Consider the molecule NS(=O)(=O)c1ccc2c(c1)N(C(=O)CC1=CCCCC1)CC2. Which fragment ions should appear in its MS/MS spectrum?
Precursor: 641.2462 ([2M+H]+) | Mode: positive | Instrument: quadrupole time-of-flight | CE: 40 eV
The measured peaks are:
Peak m/z	Relative intensity
146.0621	2
225.0322	5
304.1006	12
321.1267	100
